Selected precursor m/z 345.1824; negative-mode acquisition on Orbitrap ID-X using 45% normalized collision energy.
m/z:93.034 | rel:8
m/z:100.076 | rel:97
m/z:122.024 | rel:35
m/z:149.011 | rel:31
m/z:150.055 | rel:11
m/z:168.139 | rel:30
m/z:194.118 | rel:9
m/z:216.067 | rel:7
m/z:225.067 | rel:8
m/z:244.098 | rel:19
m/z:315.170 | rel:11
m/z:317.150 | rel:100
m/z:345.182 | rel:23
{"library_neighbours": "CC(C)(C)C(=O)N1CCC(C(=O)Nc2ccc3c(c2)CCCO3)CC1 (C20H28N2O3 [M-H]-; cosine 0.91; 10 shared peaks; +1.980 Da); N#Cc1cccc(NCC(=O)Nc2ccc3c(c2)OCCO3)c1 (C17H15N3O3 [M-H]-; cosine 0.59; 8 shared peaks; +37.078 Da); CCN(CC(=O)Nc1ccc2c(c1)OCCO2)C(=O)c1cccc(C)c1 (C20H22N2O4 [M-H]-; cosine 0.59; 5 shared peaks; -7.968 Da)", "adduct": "[M-H]-", "formula": "C19H26N2O4", "groups": "amide, benzene ring, piperidine", "smiles": "CC(C)(C)C(=O)N1CCC(C(=O)Nc2ccc3c(c2)OCCO3)CC1", "name": "N-(2,3-dihydro-1,4-benzodioxin-6-yl)-1-(2,2-dimethylpropanoyl)piperidine-4-carboxamide"}
